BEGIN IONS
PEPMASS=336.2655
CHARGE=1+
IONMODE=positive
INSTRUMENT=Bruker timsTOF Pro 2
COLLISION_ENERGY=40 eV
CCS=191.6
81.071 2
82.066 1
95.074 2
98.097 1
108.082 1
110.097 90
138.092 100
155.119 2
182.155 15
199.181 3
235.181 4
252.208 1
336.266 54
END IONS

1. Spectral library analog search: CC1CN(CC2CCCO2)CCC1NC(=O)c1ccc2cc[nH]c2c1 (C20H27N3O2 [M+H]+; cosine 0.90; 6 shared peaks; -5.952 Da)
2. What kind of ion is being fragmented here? [M+H]+
3. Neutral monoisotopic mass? 335.2573
4. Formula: C19H33N3O2
5. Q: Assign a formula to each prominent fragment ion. 235.181 C14H23N2O+; 182.155 C11H20NO+; 138.092 C8H12NO+; 110.097 C7H12N+
6. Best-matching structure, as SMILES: CC(C)(C)C(=O)NC1CCCC1CNC(=O)C1CN2CCC1CC2
